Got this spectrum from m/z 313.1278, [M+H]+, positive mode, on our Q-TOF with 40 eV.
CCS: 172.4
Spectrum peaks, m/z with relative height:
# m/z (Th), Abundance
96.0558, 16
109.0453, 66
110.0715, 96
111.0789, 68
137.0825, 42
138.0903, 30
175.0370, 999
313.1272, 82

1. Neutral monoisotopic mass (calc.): 312.1198
2. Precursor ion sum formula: C14H16F3N4O+
3. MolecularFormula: C14H15F3N4O
4. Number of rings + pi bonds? 8
5. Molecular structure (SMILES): Cc1nnc2n1CCN(Cc1ccc(OC(F)(F)F)cc1)C2
